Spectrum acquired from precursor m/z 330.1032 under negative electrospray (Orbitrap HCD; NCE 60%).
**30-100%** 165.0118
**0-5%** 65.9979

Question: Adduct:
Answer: [M-H]-
Question: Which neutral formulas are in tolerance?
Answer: C9H16F3N5O5 (+0.4 ppm), C15H17N5O2S (+0.5 ppm), C11H22FNO7S (+1.1 ppm), C10H20F3N5S2 (-2.3 ppm), C13H22N3O3PS (-4.4 ppm); 30 CHNOPSFCl formulas within 5 ppm
Question: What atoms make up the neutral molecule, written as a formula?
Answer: C15H17N5O2S
Question: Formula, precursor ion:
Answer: C15H16N5O2S-
Question: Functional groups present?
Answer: amide; thiophene; pyrazole; pyrimidine
Question: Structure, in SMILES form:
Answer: CCn1nccc1C(=O)NCCn1c(C)nc2sccc2c1=O
